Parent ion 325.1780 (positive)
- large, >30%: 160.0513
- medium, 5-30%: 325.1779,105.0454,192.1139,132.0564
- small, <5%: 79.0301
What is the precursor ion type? [M+H]+
Possible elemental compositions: C17H20N6O (+2.7 ppm), C13H25FN2O6 (+3.3 ppm), C16H24N2O5 (+6.8 ppm); 35 CHNOPSFCl formulas within 10 ppm
Determine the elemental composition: C17H20N6O
Functional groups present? amide; piperidine; pyrazole; pyrimidine
Can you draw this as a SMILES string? Cc1cc(C2CCCN(C(=O)c3c(C)nn4cccnc34)C2)n[nH]1
Compound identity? 3-(5-methyl-1H-pyrazol-3-yl)-1-{2-methylpyrazolo[1,5-a]pyrimidine-3-carbonyl}piperidine
Instrument: Bruker timsTOF Pro 2
Energy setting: 20/40/60 eV combined
Collision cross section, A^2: 175.0
